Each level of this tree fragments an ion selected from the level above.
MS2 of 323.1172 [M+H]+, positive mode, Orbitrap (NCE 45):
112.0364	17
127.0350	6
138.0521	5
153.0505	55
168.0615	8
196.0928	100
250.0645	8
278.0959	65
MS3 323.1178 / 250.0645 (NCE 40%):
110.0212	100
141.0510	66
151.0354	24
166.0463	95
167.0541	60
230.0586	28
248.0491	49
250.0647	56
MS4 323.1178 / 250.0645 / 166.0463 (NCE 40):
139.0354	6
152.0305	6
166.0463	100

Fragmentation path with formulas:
C14H16F5N2O+, minus C3H7NO gives C11H9F5N+, minus C2H3F3 gives C9H6F2N+
1. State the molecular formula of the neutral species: C14H15F5N2O
2. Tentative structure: NC1CCC(c2cccc(F)c2F)CN(CC(F)(F)F)C1=O
3. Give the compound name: (3R,6S)-3-Amino-6-(2,3-difluorophenyl)-1-(2,2,2-trifluoroethyl)azepan-2-one
